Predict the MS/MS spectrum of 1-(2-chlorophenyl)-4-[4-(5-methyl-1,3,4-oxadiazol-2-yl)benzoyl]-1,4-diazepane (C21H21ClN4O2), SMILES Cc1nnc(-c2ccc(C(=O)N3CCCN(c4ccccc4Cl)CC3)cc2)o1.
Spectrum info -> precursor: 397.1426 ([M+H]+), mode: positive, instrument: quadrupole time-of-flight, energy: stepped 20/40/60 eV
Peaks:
+++ >30% at m/z 397.1428,187.0512.
++ 5-30% at m/z 354.1014,244.1088,159.0561,118.0296,90.0347.
+ <5% at m/z 270.1244,209.0851,166.0424.
Collision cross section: 196.9
